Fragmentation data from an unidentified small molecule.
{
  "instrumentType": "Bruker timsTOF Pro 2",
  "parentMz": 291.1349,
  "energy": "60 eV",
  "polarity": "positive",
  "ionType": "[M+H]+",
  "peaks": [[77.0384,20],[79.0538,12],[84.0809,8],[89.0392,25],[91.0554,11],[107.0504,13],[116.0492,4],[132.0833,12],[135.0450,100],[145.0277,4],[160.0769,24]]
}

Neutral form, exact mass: 290.1267. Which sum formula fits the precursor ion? C15H19N2O4+. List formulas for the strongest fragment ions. 160.0769 C10H10NO+; 135.0450 C8H7O2+; 107.0504 C7H7O+; 89.0392 C7H5+; 77.0384 C6H5+. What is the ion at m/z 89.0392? C7H5+. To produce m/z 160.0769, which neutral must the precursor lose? C5H9NO3. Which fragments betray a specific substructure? 91.0554 = benzyl/tropylium; 77.0384 = phenyl. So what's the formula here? C15H18N2O4. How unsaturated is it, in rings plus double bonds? 8. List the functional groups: carboxylic acid; amide; lactam; benzene ring; piperazine. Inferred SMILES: CC1(C)C(=O)NCCN1C(=O)Cc1cccc(C(=O)O)c1.
